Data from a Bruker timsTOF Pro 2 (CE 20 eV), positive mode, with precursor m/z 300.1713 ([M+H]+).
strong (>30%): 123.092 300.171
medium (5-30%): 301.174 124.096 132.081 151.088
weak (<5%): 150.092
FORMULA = C17H21N3O2
GROUPS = amide, alcohol, benzene ring, pyrazole
SMILES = Cc1n[nH]c(C)c1C(C)C(=O)N1CC(CO)c2ccccc21
